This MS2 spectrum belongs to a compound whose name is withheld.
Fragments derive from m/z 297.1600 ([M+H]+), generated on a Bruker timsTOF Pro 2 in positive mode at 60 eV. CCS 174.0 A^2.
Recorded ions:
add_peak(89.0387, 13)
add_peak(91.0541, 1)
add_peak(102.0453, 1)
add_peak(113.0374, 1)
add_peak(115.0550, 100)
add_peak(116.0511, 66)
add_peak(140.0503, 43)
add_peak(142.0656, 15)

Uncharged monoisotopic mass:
296.1525
Precursor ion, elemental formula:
C18H21N2O2+
What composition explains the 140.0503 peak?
C10H6N+
The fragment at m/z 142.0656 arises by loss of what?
C8H13NO2
Which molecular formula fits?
C18H20N2O2
Degree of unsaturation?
10
Structure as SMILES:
N#Cc1ccc(C2(C(=O)N3CCOC(C4CC4)C3)CC2)cc1
Compound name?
4-[1-(2-cyclopropylmorpholine-4-carbonyl)cyclopropyl]benzonitrile
